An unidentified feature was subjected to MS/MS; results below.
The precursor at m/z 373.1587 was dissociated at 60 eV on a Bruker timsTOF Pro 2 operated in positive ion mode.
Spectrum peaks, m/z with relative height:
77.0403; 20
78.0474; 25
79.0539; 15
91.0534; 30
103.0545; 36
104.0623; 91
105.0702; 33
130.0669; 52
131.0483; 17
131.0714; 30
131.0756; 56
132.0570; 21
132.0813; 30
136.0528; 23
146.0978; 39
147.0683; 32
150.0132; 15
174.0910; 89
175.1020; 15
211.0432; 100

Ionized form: [M+H]+. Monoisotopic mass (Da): 372.1508. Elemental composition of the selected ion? C20H25N2O3S+. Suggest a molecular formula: C20H24N2O3S. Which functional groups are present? amide; aniline nitrogen; benzene ring. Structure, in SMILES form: CCc1ccc(C(=O)N2CCN(C)c3ccccc3C2)cc1S(C)(=O)=O.
